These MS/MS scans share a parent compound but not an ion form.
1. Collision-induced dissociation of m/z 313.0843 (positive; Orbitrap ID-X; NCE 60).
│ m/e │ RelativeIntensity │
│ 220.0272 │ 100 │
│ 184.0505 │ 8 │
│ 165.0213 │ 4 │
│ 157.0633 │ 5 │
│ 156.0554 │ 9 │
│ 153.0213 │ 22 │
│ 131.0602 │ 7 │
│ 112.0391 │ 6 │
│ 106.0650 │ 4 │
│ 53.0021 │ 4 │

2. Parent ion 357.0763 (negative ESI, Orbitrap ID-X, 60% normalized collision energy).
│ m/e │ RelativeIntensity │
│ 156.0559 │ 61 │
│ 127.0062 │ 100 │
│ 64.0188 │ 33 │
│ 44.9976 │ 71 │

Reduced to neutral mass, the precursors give 312.0770 from 313.0843 as [M+H]+; 312.0781 from 357.0763 as [M+HCOO]-.
formula	C16H13ClN4O
fragments	from the [M+HCOO]- precursor, 64.0188 C4H2N-
smiles	Cc1c(C(=O)Nc2ccccc2)cnn1-c1cccnc1Cl
